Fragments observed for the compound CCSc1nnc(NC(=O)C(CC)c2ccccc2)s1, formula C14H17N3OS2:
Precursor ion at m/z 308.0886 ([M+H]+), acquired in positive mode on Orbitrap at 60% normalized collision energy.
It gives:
43.0289 5
61.0103 4 C2H5S+
75.0008 14
91.0539 100 C7H7+
99.9961 8 C2H2N3S+
119.0853 5 C9H11+
133.9839 64 C2H4N3S2+
162.0153 30 C4H8N3S2+
